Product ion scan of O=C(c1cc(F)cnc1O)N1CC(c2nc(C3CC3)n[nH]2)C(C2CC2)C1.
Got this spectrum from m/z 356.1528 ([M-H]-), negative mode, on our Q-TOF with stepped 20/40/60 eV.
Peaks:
strong (>30%): 217.1455 356.1540
medium (5-30%): 174.1033 188.1187
weak (<5%): 112.0207 121.0651 155.0264 167.0262 172.0874
CCS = 187.6
